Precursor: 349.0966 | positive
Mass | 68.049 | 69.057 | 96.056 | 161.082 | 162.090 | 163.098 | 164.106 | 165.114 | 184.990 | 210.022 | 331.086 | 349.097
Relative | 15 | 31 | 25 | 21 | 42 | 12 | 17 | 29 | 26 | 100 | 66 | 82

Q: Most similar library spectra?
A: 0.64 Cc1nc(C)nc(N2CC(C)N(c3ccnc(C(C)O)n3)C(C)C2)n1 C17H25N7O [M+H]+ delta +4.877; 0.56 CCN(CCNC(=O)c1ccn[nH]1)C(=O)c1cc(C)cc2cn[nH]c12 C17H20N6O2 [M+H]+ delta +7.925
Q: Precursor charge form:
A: [M+H]+
Q: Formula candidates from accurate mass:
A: C15H16N4O4S (+0.3 ppm), C16H22Cl2O4 (-0.5 ppm), C10H20O13 (-3.1 ppm), C10H16F4N4O3S (+4.0 ppm), C14H20O8S (+4.1 ppm); 57 CHNOPSFCl formulas within 5 ppm
Q: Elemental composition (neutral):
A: C15H16N4O4S
Q: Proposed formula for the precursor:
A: C15H17N4O4S+
Q: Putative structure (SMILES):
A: O=C(O)c1ccccc1S(=O)(=O)N1CCN(c2cnccn2)CC1
Q: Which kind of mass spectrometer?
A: Orbitrap ID-X
Q: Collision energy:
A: NCE 20%
